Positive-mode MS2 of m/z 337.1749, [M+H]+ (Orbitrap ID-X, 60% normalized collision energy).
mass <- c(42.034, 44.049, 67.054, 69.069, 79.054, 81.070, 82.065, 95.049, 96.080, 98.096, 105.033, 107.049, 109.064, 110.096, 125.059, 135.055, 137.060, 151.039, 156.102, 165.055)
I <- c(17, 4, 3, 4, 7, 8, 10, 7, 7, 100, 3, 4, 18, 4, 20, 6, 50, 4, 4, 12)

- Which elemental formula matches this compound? C17H24N2O5
- In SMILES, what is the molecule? COC(=O)N1CCC(CNC(=O)COc2cccc(OC)c2)CC1
